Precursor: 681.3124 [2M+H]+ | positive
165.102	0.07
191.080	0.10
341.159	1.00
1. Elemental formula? C18H20N4O3
2. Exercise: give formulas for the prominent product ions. 191.080 C10H11N2O2+, 165.102 C9H13N2O+
3. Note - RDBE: 11
4. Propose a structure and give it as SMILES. NC(=O)c1ccc(CNC(=O)c2cncc(N3CCOCC3)c2)cc1
5. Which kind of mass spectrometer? Bruker timsTOF Pro 2
6. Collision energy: 40 eV
7. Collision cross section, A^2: 252.3
